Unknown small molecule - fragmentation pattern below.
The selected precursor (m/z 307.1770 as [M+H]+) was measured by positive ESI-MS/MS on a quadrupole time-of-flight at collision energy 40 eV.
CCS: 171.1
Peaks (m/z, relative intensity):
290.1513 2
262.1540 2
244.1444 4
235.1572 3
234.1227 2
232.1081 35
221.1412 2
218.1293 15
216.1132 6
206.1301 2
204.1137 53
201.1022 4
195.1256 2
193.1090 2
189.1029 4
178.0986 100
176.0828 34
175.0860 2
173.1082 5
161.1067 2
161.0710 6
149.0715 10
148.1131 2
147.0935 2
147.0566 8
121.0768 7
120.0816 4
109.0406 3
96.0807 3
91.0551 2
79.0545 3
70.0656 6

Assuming [M+H]+, subtracting the adduct gives 307.1770 - 1.0073 = 306.1697 Da for the neutral.
Note: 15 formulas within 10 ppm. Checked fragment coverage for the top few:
C15H22N4O3 +1.7 ppm, 98%
C13H19FN8 -6.4 ppm, 54%
C15H22F4N2 -7.1 ppm, 78%
m/z 149.0715 fits C8H9N2O+ from C15H22N4O3 but has no sub-formula in C15H22F4N2.
Looks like C15H22N4O3 is the answer: fragments fit, +1.7 ppm, RDBE 7.
Can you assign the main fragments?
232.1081 C12H14N3O2+, loss of C3H9NO
218.1293 C12H16N3O+, loss of C3H7NO2
204.1137 C11H14N3O+, loss of C4H9NO2
178.0986 C9H12N3O+, loss of C6H11NO2
176.0828 C9H10N3O+, loss of C6H13NO2
In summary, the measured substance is C=CCOC(C)C(=O)N1CCCC(c2cc(C(N)=O)[nH]n2)C1, of composition C15H22N4O3.
